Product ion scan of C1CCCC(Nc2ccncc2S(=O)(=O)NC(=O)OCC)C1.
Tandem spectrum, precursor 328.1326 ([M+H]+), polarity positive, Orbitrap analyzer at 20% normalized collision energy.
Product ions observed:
328.1322 100 <C14H22N3O4S+>; 282.0906 39 <C12H16N3O3S+>; 256.1112 4 <C11H18N3O2S+>; 200.0123 2 <C6H6N3O3S+>
